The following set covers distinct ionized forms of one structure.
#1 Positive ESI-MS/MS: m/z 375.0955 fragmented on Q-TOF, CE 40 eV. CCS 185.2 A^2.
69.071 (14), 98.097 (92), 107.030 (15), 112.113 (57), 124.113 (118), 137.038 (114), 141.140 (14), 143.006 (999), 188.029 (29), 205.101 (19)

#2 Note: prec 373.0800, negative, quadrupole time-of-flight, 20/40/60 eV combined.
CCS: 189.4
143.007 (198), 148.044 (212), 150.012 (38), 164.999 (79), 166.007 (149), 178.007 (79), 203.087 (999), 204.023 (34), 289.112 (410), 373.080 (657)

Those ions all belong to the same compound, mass 374.0882 from 375.0955 as [M+H]+, 374.0873 from 373.0800 as [M-H]-.
Q: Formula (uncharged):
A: C16H20ClFN2O3S
Q: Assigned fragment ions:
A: from the [M-H]- precursor, 204.023 C11H7ClNO-; 178.007 C9H5ClNO-; 150.012 C8H5ClN-; 148.044 C5H10NO2S-; 143.007 C7H5ClF-
Q: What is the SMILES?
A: O=C(Cc1c(F)cccc1Cl)N1CC(S(=O)(=O)NC2CCCC2)C1
